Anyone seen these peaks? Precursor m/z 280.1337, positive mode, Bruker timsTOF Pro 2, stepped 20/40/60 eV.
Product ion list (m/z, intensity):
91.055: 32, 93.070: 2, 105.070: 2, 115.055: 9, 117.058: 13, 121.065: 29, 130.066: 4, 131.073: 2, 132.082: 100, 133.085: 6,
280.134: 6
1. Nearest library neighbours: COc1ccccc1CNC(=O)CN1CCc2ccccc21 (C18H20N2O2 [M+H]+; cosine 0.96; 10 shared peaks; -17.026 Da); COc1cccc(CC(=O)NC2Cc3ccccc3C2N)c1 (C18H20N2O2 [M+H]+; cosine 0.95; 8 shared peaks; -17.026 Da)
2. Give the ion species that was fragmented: [M+H-NH3]+
3. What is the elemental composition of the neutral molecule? C18H20N2O2
4. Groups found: amide; methoxy; primary amine; benzene ring
5. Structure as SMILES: COc1ccccc1CC(=O)NC1Cc2ccccc2C1N
